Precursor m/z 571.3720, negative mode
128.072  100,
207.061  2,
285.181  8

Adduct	[2M-H]-
Formula	C14H26N2O4
Smiles	CCC(CC)(CNC(=O)N1CCC(C)(C(=O)O)C1)OC
Instrument	Bruker timsTOF Pro 2
Collision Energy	40 eV
Ccs	246.9
